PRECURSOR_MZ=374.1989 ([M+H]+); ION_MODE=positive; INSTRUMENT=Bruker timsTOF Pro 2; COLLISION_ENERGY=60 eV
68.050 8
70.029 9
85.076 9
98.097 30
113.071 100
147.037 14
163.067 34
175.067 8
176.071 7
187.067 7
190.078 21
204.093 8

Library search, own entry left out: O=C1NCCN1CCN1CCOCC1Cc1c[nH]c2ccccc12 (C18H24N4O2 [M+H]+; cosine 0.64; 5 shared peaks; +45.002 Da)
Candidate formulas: C19H24FN5O2 (+0.6 ppm), C21H28ClN3O (-1.3 ppm), C18H29ClFN3O2 (-4.3 ppm), C19H27N5OS (-5.4 ppm), C16H28ClN5O3 (+9.5 ppm); 53 CHNOPSFCl formulas within 10 ppm
What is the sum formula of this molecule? C19H24FN5O2
Give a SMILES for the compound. CN(C)C1CCN(C(=O)C(=O)N2CCN(c3ccc(F)cc3C#N)CC2)C1
